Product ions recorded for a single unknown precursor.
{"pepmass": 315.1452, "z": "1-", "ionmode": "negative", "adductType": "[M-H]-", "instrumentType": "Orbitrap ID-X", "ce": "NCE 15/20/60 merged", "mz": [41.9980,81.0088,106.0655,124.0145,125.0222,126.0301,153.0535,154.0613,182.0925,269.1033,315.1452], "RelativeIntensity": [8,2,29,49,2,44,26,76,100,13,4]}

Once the [M-H]- adduct is accounted for, M = 315.1452 + 1.0073 = 316.1525 Da.
5 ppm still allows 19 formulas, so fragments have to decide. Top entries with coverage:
C10H21N8O2P -0.1 ppm, 100%
C11H21ClN8O -0.7 ppm, 15%
C9H17FN10O2 +1.5 ppm, 96%
C16H20N4O3 -3.4 ppm, 100%
C8H22ClFN8O2 -4.3 ppm, 13%
Result: C16H20N4O3 (-3.4 ppm, RDBE 9). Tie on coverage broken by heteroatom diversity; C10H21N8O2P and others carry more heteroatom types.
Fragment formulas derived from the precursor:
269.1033 C14H13N4O2-, loss of ethanol (C2H6O)
182.0925 C8H12N3O2-, loss of C8H7NO
154.0613 C6H8N3O2-, loss of C10H11NO
153.0535 C6H7N3O2-, loss of C10H12NO
106.0655 C7H8N-, loss of C9H11N3O3
Substructure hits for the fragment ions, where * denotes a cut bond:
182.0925 *Nc1cnc(OCC)nc1OCC
106.0655 *Nc1ccccc1C
The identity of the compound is c1ccc(C)c(NC(=O)Nc2cnc(OCC)nc2OCC)c1, formula C16H20N4O3.
